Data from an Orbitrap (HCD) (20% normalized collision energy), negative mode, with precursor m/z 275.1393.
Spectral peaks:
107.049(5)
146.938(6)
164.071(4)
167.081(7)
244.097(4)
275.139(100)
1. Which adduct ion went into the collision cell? [M-H]-
2. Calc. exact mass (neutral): 276.1474
3. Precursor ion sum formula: C15H19N2O3-
4. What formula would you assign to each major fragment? 244.097 C14H14NO3-, 167.081 C8H11N2O2-, 164.071 C9H10NO2-, 107.049 C7H7O-
5. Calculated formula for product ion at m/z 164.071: C9H10NO2-
6. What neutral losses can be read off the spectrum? CH5N (methylamine) to 244.097
7. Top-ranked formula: C15H20N2O3
8. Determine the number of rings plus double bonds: 7
9. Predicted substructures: amide; phenol; benzene ring; piperidine
10. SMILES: CNC(=O)C1CCCCN1C(=O)c1ccc(C)c(O)c1
